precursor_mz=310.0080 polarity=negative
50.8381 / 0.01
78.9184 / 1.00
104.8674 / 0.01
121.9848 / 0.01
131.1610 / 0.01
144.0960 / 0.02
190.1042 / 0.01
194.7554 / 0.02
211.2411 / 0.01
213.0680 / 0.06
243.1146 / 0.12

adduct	[M-H]-
formula	C13H14BrNO3
fragments	78.9184 Br-
groups	carboxylic acid, amide, benzene ring, aryl bromide
smiles	O=C(NC1(c2ccc(Br)cc2)CC1)C(C)C(=O)O
instrument	Bruker timsTOF Pro 2
collision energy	40 eV
ccs	244.6
